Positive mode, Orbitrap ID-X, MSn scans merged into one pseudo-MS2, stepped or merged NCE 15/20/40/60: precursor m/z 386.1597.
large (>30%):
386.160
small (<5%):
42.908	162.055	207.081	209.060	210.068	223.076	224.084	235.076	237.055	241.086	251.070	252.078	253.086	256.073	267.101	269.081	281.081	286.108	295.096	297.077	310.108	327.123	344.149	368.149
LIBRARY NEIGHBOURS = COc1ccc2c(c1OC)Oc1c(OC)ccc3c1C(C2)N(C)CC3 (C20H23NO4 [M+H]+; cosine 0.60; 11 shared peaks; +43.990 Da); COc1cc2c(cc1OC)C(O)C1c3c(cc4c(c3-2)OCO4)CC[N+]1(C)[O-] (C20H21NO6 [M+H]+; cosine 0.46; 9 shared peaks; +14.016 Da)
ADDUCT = [M+H]+
FORMULA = C21H23NO6
PRECURSOR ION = C21H24NO6+
FRAGMENTS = 344.149 C19H22NO5+, 269.081 C16H13O4+, 252.078 C16H12O3+, 235.076 C16H11O2+, 224.084 C15H12O2+
RDBE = 11
CLASS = Tropones
NP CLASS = Alkaloids / Tyrosine alkaloids
SMILES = COc1c(O)cc2c(c1OC)-c1ccc(OC)c(=O)cc1C(NC(C)=O)CC2
NAME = 3-Desmethylcolchicine
